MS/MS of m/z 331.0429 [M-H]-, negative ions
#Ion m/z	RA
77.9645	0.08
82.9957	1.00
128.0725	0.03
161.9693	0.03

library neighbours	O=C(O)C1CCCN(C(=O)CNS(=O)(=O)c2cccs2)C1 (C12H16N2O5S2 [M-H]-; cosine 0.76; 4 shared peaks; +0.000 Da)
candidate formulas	C12H16N2O5S2 (+0.3 ppm), C14H18Cl2N2OS (-4.6 ppm), C20H9FO4 (+5.1 ppm), C8H15F2N4O4PS (-5.4 ppm), C10H13N4O7P (-6.1 ppm); 105 CHNOPSFCl formulas within 10 ppm
formula	C12H16N2O5S2
fragments	161.9693 C4H4NO2S2-; 82.9957 C4H3S-; 77.9645 NO2S-
groups	carboxylic acid, amide, sulfonamide, piperidine, thiophene
smiles	C1(C(=O)O)CCN(C(=O)CNS(=O)(=O)c2cccs2)CC1
name	1-[2-(thiophene-2-sulfonamido)acetyl]piperidine-4-carboxylic acid
instrument	Bruker timsTOF Pro 2
collision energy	60 eV
ccs	178.5
